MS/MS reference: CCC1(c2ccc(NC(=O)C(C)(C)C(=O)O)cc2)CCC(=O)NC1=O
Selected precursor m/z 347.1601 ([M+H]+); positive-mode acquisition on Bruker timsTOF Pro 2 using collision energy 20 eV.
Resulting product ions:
347.1610:19 329.1504:52 301.1550:7 287.1406:22 284.1291:18 273.1603:18 259.1084:4 256.1337:9 242.1183:4 233.1290:100 205.1343:16 190.0873:4 188.1082:6 94.0653:3 87.0447:6
Ion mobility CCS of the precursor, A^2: 191.5
